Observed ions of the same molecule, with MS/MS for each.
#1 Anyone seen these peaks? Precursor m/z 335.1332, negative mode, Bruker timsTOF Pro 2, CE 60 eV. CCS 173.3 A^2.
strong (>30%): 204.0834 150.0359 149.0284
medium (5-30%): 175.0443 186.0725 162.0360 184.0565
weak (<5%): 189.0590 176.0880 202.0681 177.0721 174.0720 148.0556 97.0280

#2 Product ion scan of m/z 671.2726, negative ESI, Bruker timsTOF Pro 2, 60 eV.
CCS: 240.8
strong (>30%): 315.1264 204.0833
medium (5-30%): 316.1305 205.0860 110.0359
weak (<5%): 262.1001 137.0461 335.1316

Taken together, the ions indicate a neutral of 336.1405 from 335.1332 as [M-H]-; 336.1399 from 671.2726 as [2M-H]-.
formula: C16H18F2N4O2
fragments: from the [M-H]- precursor, 204.0834 C12H11FNO-; 186.0725 C12H9FN-; 184.0565 C12H7FN-; 162.0360 C9H5FNO-; 150.0359 C8H5FNO-
smiles: O=C(NCCc1n[nH]c(=O)[nH]1)C1(c2ccc(F)cc2F)CCCC1
